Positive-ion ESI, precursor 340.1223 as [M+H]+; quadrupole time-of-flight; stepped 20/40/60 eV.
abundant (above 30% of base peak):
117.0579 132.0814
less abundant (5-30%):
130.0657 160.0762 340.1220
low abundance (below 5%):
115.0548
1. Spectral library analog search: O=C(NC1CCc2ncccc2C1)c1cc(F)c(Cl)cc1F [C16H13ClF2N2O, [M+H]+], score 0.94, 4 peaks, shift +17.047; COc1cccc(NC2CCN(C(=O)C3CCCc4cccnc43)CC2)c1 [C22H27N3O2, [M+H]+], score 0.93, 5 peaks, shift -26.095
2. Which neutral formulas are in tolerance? C9H18F5N5OS (-0.6 ppm), C19H18ClN3O (+3.5 ppm), C14H23F2NO2S2 (+3.5 ppm), C10H21ClF3N3O4 (-6.6 ppm); 63 CHNOPSFCl formulas within 10 ppm
3. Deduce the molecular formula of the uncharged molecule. C19H18ClN3O
4. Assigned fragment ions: 160.0762 C10H10NO+; 132.0814 C9H10N+; 130.0657 C9H8N+; 117.0579 C8H7N+
5. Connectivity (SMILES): CCN(C(=O)C1CCCc2cccnc21)c1ccc(C#N)c(Cl)c1
